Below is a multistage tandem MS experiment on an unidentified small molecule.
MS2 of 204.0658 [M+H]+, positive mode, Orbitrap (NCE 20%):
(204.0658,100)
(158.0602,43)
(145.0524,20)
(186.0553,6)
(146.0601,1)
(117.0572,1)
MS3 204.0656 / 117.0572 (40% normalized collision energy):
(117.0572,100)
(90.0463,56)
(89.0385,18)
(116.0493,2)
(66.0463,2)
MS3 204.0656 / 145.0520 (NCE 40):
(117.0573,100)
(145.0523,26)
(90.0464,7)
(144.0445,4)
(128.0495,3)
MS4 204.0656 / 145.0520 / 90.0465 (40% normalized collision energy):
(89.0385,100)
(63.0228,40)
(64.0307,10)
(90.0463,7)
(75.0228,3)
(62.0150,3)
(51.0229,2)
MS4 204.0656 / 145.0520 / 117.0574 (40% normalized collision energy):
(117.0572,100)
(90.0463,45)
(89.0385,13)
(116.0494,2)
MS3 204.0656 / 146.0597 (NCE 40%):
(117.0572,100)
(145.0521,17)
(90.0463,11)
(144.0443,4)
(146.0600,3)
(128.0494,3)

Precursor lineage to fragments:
C11H10NO3+, minus C3H3O3 gives C8H7N+
C11H10NO3+, minus C2H3O2 gives C9H7NO+, minus C2HNO gives C7H6+
C11H10NO3+, minus C2H3O2 gives C9H7NO+, minus CO gives C8H7N+
C11H10NO3+, minus C2H2O2 gives C9H8NO+
1. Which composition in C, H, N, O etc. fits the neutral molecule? C11H9NO3
2. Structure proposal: c12cccnc1c(OCC(=O)O)ccc2
